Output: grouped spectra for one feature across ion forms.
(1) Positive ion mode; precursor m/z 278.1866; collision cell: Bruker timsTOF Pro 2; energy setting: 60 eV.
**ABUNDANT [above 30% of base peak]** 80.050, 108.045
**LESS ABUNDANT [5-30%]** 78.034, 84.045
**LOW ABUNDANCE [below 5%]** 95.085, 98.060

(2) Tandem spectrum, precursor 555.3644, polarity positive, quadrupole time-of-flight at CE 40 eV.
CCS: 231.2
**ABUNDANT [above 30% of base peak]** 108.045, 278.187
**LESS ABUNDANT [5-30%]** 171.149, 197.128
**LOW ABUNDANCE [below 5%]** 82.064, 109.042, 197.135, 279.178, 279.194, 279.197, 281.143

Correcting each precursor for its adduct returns 277.1793 from 278.1866 as [M+H]+; 277.1786 from 555.3644 as [2M+H]+.
{"formula": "C15H23N3O2", "fragments": "from the [M+H]+ precursor, 108.045 C6H6NO+, 84.045 C4H6NO+, 80.050 C5H6N+, 78.034 C5H4N+", "smiles": "Cc1cc[nH]c1C(=O)NC1CCC(=O)NC1C(C)(C)C", "name": "N-[(2S,3R)-2-tert-butyl-6-oxopiperidin-3-yl]-3-methyl-1H-pyrrole-2-carboxamide"}
